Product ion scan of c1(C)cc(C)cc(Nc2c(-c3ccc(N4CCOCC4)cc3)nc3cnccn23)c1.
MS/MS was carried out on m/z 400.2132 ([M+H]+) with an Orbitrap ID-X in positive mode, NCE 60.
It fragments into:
+++ >30%: 120.0806 [C8H10N+] 164.1071 [C10H14NO+]
++ 5-30%: 81.0445 97.0394 106.0397 118.0649 [C8H8N+] 119.0728 [C8H9N+] 124.0502 146.0963 [C10H12N+] 222.0904 269.1402 280.1327 [C16H16N4O+]
